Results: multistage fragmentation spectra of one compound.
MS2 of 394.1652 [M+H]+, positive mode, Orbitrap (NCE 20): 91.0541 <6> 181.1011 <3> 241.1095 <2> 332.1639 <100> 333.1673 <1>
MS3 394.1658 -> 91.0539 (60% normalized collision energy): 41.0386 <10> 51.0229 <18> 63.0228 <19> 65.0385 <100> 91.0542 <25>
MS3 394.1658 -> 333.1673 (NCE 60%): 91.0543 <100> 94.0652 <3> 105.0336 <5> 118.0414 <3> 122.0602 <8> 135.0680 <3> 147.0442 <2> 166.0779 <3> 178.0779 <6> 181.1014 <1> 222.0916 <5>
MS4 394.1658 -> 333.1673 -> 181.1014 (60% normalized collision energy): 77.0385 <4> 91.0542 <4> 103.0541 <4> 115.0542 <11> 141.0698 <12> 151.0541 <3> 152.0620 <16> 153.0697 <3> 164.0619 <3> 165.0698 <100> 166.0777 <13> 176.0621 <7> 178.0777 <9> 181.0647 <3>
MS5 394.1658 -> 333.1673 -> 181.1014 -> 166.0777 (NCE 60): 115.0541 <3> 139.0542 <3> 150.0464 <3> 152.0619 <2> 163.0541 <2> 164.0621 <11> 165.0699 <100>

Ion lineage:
C23H24NO5+ -(C16H17NO5)-> C7H7+
{"formula": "C23H23NO5", "class": "Organic acids and derivatives > Carboxylic acids and derivatives > Amino acids, peptides, and analogues", "name": "2-amino-3-[3,4-bis(phenylmethoxy)phenyl]-3-hydroxypropanoic acid", "smiles": "NC(C(=O)O)C(O)c1ccc(OCc2ccccc2)c(OCc2ccccc2)c1"}
